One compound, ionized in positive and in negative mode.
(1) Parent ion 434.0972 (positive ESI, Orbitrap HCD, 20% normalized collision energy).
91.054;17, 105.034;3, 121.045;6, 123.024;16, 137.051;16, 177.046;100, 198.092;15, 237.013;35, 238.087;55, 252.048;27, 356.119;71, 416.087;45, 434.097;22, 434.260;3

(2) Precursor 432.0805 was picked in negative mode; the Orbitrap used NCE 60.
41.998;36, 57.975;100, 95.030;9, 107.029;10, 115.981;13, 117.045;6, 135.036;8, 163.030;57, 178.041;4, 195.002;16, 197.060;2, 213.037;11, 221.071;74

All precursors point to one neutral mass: 433.0899 from 434.0972 as [M+H]+; 433.0878 from 432.0805 as [M-H]-.
1. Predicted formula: C23H16FN3O3S
2. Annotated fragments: from the [M-H]- precursor, 135.036 C7H4FN2-; 117.045 C7H5N2-; 95.030 C6H4F-; 57.975 CNS-; 41.998 CNO-
3. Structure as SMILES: O=C(CSc1nnc(-c2cccc(F)c2)o1)Nc1ccccc1C(=O)c1ccccc1
